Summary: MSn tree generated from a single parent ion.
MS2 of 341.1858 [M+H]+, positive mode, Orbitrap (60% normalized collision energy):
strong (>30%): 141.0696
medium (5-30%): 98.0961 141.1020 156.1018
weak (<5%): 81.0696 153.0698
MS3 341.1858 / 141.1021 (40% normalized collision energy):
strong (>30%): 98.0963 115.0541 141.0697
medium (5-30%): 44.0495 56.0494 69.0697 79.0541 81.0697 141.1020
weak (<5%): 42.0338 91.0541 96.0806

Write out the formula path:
C20H25N2O3+, minus C13H12O2 gives C7H13N2O+
1. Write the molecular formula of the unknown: C20H24N2O3
2. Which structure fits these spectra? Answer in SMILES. COC(=O)N1CCC(CNC(=O)Cc2cccc3ccccc23)CC1
